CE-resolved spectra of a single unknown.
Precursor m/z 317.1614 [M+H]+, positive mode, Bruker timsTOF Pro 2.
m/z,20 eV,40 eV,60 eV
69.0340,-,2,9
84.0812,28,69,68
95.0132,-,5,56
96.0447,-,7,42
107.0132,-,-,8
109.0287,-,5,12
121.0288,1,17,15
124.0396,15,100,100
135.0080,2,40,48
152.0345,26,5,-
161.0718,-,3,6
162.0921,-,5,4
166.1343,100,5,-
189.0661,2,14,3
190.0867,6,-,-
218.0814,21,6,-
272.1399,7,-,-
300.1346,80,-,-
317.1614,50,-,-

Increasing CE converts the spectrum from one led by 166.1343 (C9H16N3+) to one led by 124.0396 (C6H6NO2+).
Fragments	300.1346 C16H18N3O3+; 218.0814 C12H12NO3+; 189.0661 C10H9N2O2+; 166.1343 C9H16N3+; 152.0345 C7H6NO3+; 135.0080 C7H3O3+; 124.0396 C6H6NO2+; 121.0288 C7H5O2+
Formula	C16H20N4O3
Smiles	Cc1cnn(C2CCCN(C(=O)c3ccoc3CC(N)=O)C2)c1
